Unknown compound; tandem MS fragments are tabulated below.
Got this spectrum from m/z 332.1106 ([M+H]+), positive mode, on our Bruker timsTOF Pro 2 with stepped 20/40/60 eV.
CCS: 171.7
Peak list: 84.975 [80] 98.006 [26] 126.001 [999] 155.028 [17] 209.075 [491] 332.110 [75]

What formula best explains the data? C13H21N3O3S2. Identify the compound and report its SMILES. CCS(=O)(=O)N(C)C1CCN(C(=O)c2csnc2C)CC1.
